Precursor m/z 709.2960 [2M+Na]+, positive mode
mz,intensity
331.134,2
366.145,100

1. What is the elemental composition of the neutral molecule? C18H21N3O4
2. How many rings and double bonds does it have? 10
3. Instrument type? Bruker timsTOF Pro 2
4. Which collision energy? stepped 20/40/60 eV
5. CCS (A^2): 266.0
